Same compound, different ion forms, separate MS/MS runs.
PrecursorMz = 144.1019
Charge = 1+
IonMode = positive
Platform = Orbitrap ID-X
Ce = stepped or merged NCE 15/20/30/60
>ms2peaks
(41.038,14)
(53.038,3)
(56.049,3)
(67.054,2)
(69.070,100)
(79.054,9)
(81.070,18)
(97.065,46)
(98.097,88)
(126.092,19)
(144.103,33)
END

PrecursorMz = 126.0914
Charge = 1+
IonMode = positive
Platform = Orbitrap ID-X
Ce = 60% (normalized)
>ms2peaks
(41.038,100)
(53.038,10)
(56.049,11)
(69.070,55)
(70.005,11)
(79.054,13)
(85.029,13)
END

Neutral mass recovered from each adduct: 143.0946 from 144.1019 as [M+H]+; 143.0947 from 126.0914 as [M+H-H2O]+.
1. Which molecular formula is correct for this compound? C7H13NO2
2. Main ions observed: from the [M+H]+ precursor, 126.092 C7H12NO+, 98.097 C6H12N+, 97.065 C6H9O+, 81.070 C6H9+, 69.070 C5H9+
3. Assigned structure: NCC1(C(=O)O)CCCC1
